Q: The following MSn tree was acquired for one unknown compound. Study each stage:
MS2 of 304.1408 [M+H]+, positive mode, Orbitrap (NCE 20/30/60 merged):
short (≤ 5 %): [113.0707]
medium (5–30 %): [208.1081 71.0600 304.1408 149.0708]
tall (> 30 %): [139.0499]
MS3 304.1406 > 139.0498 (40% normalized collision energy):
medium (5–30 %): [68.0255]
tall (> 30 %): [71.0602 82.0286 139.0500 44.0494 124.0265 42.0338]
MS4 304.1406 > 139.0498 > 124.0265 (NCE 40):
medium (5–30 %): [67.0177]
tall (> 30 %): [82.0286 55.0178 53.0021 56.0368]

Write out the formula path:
C14H18N5O3+ -(C8H11N3O)-> C6H7N2O2+ -(CH3)-> C5H4N2O2+
1. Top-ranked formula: C14H17N5O3
2. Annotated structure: COc1nn(C)cc1C(=O)N1CCC(Oc2cccnn2)C1
